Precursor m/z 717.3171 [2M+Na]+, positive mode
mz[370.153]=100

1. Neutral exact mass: 347.1634
2. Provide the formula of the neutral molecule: C21H21N3O2
3. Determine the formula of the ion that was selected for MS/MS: C42H42N6NaO4+
4. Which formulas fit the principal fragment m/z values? 370.153 C21H21N3NaO2+
5. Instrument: Bruker timsTOF Pro 2
6. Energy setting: 40 eV
7. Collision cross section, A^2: 259.1
